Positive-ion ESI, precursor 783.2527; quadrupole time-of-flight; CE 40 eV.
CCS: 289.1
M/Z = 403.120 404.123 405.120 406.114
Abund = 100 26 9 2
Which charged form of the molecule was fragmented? [2M+Na]+. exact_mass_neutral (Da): 380.1307. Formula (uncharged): C20H20N4O2S. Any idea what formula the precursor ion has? C40H40N8NaO4S2+. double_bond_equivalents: 13.
